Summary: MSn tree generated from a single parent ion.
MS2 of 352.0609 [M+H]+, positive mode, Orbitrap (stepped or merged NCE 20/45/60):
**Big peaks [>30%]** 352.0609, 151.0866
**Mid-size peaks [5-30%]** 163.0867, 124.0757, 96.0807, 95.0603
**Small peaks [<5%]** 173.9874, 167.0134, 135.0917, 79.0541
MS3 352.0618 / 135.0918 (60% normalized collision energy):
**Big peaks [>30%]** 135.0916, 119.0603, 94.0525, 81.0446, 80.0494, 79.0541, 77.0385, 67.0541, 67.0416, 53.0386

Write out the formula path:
C16H16Cl2N3O2+, minus C8H5Cl2NO2 gives C8H11N2+
{"formula": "C16H15Cl2N3O2", "smiles": "O=C(Cn1cnc2c(c1=O)CCCC2)Nc1ccc(Cl)c(Cl)c1"}
